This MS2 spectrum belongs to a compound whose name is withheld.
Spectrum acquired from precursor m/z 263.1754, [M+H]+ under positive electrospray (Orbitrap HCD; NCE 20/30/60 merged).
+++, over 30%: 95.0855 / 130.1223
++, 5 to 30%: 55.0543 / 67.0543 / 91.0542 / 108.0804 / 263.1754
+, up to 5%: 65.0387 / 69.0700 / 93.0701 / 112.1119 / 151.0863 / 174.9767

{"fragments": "130.1223 C7H16NO+, 95.0855 C7H11+, 91.0542 C7H7+", "diagnostic_ions": "91.0542 = benzyl/tropylium", "formula": "C15H22N2O2", "smiles": "O=C(NCc1ccccc1)NC1CCCCC1CO"}
